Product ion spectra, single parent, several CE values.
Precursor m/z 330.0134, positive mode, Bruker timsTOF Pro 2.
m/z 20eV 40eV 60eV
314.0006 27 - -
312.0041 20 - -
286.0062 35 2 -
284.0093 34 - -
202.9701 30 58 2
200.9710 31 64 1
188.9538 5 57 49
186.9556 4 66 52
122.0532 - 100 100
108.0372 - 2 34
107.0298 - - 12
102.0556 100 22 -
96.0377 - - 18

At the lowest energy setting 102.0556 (C4H8NO2+) is the base peak; at the highest, 122.0532 (C8H7F+) is.
What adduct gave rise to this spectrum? [M+H]+
Give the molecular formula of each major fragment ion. 312.0041 C13H12BrFNO2+, 284.0093 C12H12BrFNO+, 200.9710 C8H7BrF+, 186.9556 C7H5BrF+, 122.0532 C8H7F+, 108.0372 C7H5F+, 107.0298 C7H4F+, 102.0556 C4H8NO2+
Molecular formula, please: C13H13BrFNO3
Report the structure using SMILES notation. O=C(CCc1ccc(Br)cc1F)NC1(C(=O)O)CC1
State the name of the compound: 1-[3-(4-bromo-2-fluorophenyl)propanamido]cyclopropane-1-carboxylic acid
